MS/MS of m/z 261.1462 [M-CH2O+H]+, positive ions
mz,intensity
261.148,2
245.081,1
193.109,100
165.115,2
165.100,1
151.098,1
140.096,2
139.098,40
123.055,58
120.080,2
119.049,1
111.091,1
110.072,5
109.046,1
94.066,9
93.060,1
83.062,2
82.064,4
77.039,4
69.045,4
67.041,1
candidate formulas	C13H18N6O2 (+1.3 ppm), C13H26N2OS2 (+2.9 ppm), C18H20F2O (+4.4 ppm), C8H18F4N6O (+5.7 ppm), C11H17F3N6 (+9.7 ppm); 22 CHNOPSFCl formulas within 10 ppm
formula	C13H18N6O2
smiles	[nH]1cc(C2CN(C(=O)CCn3cccn3)CC2OC)nn1
instrument	Bruker timsTOF Pro 2
collision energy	stepped 20/40/60 eV
ccs	158.8
